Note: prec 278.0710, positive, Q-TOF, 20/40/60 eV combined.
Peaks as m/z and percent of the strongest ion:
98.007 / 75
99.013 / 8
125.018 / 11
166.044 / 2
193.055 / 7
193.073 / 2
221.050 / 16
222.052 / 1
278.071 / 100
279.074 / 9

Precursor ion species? [M+H]+
What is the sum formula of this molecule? C11H11N5O2S
Structure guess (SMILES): c1(=O)n(C)c(=O)c2c(ncn2Cc2nccs2)n1C
